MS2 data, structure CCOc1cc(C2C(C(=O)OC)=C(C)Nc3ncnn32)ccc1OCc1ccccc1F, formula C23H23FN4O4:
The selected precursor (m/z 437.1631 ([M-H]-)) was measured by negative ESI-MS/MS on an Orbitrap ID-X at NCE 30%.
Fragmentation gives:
strong (>30%): 297.0980 [C15H13N4O3-] 328.1163 299.0771 [C14H11N4O4-] 191.0562 313.0929 [C15H13N4O4-]
medium (5-30%): 269.1030 327.1084 [C16H15N4O4-]
